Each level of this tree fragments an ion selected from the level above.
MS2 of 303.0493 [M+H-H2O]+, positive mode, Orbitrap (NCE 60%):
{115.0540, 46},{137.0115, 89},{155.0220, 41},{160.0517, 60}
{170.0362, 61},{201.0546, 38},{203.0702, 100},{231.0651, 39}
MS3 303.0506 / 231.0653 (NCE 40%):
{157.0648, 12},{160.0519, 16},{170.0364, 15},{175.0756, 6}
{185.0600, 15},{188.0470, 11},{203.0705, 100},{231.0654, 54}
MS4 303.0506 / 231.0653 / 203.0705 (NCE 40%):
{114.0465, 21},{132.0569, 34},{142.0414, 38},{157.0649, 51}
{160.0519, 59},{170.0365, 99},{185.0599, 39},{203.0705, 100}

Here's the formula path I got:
C15H11O7+, minus C2O3 gives C13H11O4+, minus CO gives C12H11O3+
Formula	C15H12O8
Smiles	COc1cc(O)c(C(=O)O)c(-c2c(C)cc(C(=O)O)oc2=O)c1
Name	alternarian acid
